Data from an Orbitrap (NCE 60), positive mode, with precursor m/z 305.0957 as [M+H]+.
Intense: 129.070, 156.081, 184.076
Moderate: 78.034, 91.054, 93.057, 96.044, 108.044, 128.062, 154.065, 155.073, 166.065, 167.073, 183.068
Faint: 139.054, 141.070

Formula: C15H16N2O3S
Smiles: O=S(=O)(NCc1cccnc1Oc1ccccc1)C1CC1
Name: N-[(2-PHENOXYPYRIDIN-3-YL)METHYL]CYCLOPROPANESULFONAMIDE
